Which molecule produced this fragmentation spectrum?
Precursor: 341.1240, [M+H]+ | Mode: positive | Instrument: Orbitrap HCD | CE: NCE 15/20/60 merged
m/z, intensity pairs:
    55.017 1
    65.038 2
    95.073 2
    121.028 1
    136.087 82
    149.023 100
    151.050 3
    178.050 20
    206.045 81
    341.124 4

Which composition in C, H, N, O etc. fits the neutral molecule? C17H16N4O4
Structure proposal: CCn1cccc1-c1noc(CNC(=O)c2ccc3c(c2)OCO3)n1
